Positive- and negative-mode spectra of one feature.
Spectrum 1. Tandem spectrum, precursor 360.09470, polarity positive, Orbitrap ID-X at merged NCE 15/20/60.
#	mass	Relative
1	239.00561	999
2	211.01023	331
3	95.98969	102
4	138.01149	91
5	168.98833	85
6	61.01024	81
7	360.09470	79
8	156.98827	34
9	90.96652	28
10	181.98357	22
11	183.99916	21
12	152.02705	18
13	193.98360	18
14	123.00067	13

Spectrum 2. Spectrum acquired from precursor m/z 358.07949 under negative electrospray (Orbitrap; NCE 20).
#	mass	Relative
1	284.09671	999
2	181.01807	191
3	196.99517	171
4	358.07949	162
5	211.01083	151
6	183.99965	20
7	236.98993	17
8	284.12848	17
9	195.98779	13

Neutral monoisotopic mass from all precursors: 359.0874 from 360.09470 as [M+H]+; 359.0868 from 358.07949 as [M-H]-.
Q: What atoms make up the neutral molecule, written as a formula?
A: C16H17N5OS2
Q: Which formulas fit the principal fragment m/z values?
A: from the [M+H]+ precursor, 239.00561 C8H7N4OS2+, 211.01023 C7H7N4S2+, 168.98833 C6H5N2S2+, 156.98827 C5H5N2S2+, 138.01149 C5H4N3S+
Q: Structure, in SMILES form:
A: N(C(=O)CSc1nc(N)nc(SC)c1C#N)c1c(C)cccc1C
